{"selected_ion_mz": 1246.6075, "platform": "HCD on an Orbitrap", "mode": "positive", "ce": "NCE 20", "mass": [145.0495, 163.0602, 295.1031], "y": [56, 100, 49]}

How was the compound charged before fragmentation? [M+NH4]+
Exact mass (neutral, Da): 1228.5724
Formula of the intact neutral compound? C56H92O29
Can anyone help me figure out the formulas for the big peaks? 295.1031 C11H19O9+; 163.0602 C6H11O5+; 145.0495 C6H9O4+
Can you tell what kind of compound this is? Steroids and steroid derivatives / Steroidal glycosides
Anyone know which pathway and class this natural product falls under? Terpenoids / Steroids
Which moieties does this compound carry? alcohol, glycoside, steroid-type tetracycle
Output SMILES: CC1CCC2(OC1)OC1C(O)C3C4CCC5CC(OC6OC(CO)C(OC7OC(CO)C(O)C(OC8OCC(O)C(O)C8O)C7OC7OC(CO)C(O)C(OC8OC(CO)C(O)C(O)C8O)C7O)C(O)C6O)C(O)CC5(C)C4CCC3(C)C1C2C
Name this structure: Digitonin
Taxa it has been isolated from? Digitalis purpurea, Digitalis lanata, Digitalis ferruginea, Digitalis ciliata
